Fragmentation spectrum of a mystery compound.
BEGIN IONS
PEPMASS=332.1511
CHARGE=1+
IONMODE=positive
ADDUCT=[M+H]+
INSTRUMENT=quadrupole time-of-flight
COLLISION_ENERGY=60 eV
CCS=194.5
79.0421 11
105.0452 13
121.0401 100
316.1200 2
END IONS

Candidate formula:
C19H17N5O
Canonical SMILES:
CC(C)c1cc(-c2nc(-c3ccncc3)no2)nn1-c1ccccc1
